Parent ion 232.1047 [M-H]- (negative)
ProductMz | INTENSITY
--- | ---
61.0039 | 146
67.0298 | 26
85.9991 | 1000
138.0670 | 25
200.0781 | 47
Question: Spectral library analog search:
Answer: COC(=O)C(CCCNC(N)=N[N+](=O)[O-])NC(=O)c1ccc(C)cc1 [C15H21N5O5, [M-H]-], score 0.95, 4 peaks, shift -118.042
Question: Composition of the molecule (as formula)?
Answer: C7H15N5O4
Question: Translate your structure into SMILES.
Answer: NC(CCCN=C(N)N[N+](=O)[O-])C(=O)OC
Question: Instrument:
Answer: Orbitrap ID-X
Question: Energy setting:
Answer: 15% (normalized)
